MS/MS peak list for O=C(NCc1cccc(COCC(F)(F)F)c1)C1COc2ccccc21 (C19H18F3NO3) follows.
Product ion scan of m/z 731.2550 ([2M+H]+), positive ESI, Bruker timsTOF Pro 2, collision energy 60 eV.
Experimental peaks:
131.0500 -> I=64
209.0962 -> I=66
266.1178 -> I=100
